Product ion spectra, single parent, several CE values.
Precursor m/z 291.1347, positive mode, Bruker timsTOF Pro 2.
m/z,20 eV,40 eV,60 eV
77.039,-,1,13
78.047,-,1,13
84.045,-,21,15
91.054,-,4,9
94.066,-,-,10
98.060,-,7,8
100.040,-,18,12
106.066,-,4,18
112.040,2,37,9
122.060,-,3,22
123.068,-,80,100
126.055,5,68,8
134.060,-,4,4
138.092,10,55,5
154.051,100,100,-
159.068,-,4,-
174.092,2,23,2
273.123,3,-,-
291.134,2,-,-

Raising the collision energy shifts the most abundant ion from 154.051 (C7H8NO3+) to 123.068 (C7H9NO+).
1. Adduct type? [M+H]+
2. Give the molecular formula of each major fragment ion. 174.092 C11H12NO+; 154.051 C7H8NO3+; 138.092 C8H12NO+; 126.055 C6H8NO2+; 123.068 C7H9NO+; 122.060 C7H8NO+; 112.040 C5H6NO2+; 106.066 C7H8N+
3. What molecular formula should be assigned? C15H18N2O4
4. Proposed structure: COc1ccc(C)cc1NC(=O)CCN1C(=O)CCC1=O
